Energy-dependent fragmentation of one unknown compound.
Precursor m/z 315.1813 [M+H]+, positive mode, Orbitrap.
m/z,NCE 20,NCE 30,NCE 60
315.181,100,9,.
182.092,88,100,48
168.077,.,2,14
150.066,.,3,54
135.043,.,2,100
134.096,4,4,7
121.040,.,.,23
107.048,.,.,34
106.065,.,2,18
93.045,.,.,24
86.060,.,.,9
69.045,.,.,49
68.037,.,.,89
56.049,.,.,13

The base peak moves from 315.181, C17H23N4O2+, at the lowest energy to 135.043, C6H5N3O+, at the highest.
Give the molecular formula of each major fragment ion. 182.092 C8H12N3O2+, 168.077 C7H10N3O2+, 150.066 C7H8N3O+, 135.043 C6H5N3O+, 121.040 C6H5N2O+, 107.048 C5H5N3+, 93.045 C5H5N2+
Write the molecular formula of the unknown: C17H22N4O2
Predicted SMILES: CC1(C)CN(c2cc(OC)nc(COC)n2)C1c1cccnc1
